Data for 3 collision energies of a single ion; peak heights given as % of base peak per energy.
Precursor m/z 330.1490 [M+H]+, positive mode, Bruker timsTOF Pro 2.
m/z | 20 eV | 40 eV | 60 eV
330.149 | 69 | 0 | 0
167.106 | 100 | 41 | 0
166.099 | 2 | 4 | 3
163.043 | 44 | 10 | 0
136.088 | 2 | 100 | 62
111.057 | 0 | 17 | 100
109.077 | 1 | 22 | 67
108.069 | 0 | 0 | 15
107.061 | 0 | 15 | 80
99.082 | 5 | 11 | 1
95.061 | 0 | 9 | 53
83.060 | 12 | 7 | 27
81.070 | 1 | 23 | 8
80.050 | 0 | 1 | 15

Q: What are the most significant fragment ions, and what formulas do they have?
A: 163.043 C6H11O3S+, 136.088 C7H10N3+, 111.057 C5H7N2O+, 109.077 C6H9N2+, 108.069 C6H8N2+, 107.061 C6H7N2+, 99.082 C6H11O+, 95.061 C5H7N2+
Q: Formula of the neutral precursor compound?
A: C14H23N3O4S
Q: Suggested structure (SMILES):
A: Cn1cc(C2CN(S(=O)(=O)CC3CCOCC3)CCO2)cn1
